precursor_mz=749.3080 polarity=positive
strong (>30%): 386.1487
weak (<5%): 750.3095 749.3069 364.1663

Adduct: [2M+Na]+
Formula: C21H21N3O3
Fragments: 386.1487 C21H21N3NaO3+
Instrument: Bruker timsTOF Pro 2
Collision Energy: 20 eV
Ccs: 270.3
